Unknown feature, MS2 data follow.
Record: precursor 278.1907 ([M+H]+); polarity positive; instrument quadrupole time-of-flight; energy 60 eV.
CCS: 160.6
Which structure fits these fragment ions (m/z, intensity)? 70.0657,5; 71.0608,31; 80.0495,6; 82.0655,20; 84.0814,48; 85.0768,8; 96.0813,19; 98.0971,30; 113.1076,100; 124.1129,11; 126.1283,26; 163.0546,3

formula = C12H27N3O2S
smiles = C1CN(CCC)CCC1NS(=O)(=O)N(CC)CC
name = diethyl[(1-propylpiperidin-4-yl)sulfamoyl]amine
